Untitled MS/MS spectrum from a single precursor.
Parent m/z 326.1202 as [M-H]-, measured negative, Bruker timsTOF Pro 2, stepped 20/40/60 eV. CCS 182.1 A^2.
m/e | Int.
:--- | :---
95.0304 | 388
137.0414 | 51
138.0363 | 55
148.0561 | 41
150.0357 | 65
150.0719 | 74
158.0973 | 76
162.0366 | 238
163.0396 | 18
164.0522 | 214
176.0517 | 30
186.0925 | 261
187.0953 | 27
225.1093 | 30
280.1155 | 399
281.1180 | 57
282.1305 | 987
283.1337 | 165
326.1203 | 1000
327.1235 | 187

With [M-H]- as the ion type, we get M = 326.1202 + 1.0073 = 327.1275.
Taking C19H18FNO3 from the 47 candidates at 10 ppm (+1.2 ppm error, RDBE 11).
Fragment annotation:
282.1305 C18H17FNO-, loss of carbon dioxide (CO2)
280.1155 C18H15FNO-, loss of formic acid (or H2O + CO) (CH2O2)
186.0925 C12H12NO-, loss of C7H5FO2
164.0522 C9H7FNO-, loss of C10H10O2
162.0366 C9H5FNO-, loss of C10H12O2
158.0973 C11H12N-, loss of C8H5FO3
150.0719 C9H9FN-, loss of C10H8O3
150.0357 C8H5FNO-, loss of C11H12O2
95.0304 C6H4F-, loss of C13H13NO3
Observed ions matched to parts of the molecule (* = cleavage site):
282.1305 *c1ccccc1C1CCN(C(=O)c2ccc(F)cc2)CC1
280.1155 *c1ccccc1C1CCN(C(=O)c2ccc(F)cc2)CC1
158.0973 *c1ccccc1C1CCN(*)CC1
95.0304 *c1ccc(F)cc1
All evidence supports C19H18FNO3 with the connectivity O=C(O)c1ccccc1C1CCN(C(=O)c2ccc(F)cc2)CC1.
